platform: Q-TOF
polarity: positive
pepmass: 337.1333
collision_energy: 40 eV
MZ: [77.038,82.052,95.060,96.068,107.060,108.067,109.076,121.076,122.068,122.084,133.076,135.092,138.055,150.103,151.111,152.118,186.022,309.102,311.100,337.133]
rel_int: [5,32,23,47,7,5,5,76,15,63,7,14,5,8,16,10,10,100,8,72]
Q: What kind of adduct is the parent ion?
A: [M+H]+
Q: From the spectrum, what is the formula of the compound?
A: C15H20N4O3S
Q: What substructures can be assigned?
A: sulfonamide; pyridine; imidazole
Q: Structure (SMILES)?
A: CCOc1ccc(S(=O)(=O)NCC2CCc3nccn3C2)cn1
